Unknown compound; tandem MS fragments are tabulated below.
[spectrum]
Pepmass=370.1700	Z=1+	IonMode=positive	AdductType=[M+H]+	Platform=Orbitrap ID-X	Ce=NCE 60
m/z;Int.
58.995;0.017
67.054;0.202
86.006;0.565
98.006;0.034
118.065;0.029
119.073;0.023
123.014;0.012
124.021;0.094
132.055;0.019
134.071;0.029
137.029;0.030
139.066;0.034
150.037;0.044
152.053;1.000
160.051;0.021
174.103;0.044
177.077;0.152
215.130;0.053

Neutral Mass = 369.1623
Precursor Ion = C19H24N5OS+
Fragments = 177.077 C8H9N4O+; 152.053 C8H10NS+; 124.021 C6H6NS+; 86.006 C3H4NS+; 67.054 C5H7+
Formula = C19H23N5OS
Rdbe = 11
Groups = amide, pyridine, pyrazole, thiazole
Smiles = Cc1cc(C(=O)NC2(c3nccs3)CCCC2)c2cnn(C(C)C)c2n1
